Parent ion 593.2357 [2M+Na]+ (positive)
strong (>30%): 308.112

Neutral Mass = 285.1226
Formula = C14H15N5O2
Fragments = 308.112 C14H15N5NaO2+
Instrument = Bruker timsTOF Pro 2
Collision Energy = stepped 20/40/60 eV
Ccs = 227.3
